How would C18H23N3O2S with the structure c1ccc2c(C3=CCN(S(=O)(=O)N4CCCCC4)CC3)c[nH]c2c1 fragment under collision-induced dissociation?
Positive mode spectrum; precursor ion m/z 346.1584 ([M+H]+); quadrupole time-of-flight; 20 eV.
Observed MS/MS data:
mass=182.0970, ab=1.000, assignment=C13H12N+; mass=170.0970, ab=0.323, assignment=C12H12N+; mass=197.1078, ab=0.262, assignment=C13H13N2+; mass=177.0698, ab=0.174; mass=346.1580, ab=0.129, assignment=C18H24N3O2S+; mass=261.0698, ab=0.073, assignment=C13H13N2O2S+; mass=263.0858, ab=0.025, assignment=C13H15N2O2S+; mass=199.1239, ab=0.024, assignment=C13H15N2+; mass=203.0861, ab=0.022
